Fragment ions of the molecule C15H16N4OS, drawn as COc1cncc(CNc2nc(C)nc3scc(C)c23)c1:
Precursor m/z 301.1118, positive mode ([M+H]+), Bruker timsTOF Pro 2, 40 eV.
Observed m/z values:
78.0353 (0.037) <C5H4N+>; 79.0428 (0.027) <C5H5N+>; 92.0505 (0.088) <C6H6N+>; 94.0659 (0.022) <C6H8N+>; 106.0295 (0.043) <C6H4NO+>; 107.0374 (0.051); 122.0608 (1.000) <C7H8NO+>; 138.0265 (0.050); 163.0335 (0.031) <C8H7N2S+>; 179.0519 (0.073); 243.0628 (0.021); 286.0895 (0.022) <C14H14N4OS+>; 301.1131 (0.090) <C15H17N4OS+>
